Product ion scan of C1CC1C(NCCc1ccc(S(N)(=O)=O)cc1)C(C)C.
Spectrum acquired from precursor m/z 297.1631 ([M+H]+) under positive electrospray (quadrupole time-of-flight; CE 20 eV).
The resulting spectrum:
201.0698 999 "C8H13N2O2S+"
97.1020 837 "C7H13+"
184.0433 811 "C8H10NO2S+"
297.1637 546 "C15H25N2O2S+"
213.0696 206 "C9H13N2O2S+"
69.0702 87 "C5H9+"
203.0660 64 "C11H11N2S+"
167.0160 61 "C8H7O2S+"
107.0496 57
186.0395 33
155.0168 31 "C7H7O2S+"
